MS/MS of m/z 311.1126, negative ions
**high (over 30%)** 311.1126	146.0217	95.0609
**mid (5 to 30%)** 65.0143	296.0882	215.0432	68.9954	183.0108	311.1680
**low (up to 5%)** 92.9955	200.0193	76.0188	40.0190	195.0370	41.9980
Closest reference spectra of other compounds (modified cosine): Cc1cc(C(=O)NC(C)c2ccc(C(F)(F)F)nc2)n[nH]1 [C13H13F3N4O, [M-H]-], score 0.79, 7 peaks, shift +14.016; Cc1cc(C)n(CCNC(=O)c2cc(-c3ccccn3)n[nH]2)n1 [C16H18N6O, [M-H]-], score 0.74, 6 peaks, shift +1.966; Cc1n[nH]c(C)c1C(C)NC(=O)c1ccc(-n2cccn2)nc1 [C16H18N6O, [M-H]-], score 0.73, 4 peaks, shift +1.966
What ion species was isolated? [M-H]-
Formulas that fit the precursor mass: C14H15F3N4O (+0.3 ppm), C12H20N6S2 (+2.5 ppm), C11H22ClFN4OS (+3.8 ppm); 22 CHNOPSFCl formulas within 5 ppm
Give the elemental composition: C14H15F3N4O
What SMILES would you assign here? Cc1c(C(=O)NC(C)c2ccc(C(F)(F)F)nc2)cnn1C
Instrument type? Orbitrap ID-X, MSn scans merged into one pseudo-MS2
Which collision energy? stepped or merged NCE 20/30/40/60
